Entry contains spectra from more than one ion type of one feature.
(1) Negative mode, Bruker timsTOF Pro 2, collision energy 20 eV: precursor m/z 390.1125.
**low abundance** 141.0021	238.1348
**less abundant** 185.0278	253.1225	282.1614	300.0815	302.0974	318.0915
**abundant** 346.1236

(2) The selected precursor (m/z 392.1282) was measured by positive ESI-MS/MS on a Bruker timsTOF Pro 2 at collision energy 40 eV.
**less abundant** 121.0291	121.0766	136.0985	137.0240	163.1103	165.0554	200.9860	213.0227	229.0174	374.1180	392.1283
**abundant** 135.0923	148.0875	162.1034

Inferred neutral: 391.1198 from 390.1125 as [M-H]-; 391.1209 from 392.1282 as [M+H]+
Q: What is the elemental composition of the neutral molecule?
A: C18H21N3O5S
Q: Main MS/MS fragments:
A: from the [M-H]- precursor, 346.1236 C17H20N3O3S-, 318.0915 C15H16N3O3S-, 302.0974 C15H16N3O2S-, 300.0815 C15H14N3O2S-, 185.0278 C8H9O3S-
Q: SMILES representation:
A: CCOc1ccc(S(=O)(=O)N2CC=C(c3ccnn3C)CC2)cc1C(=O)O
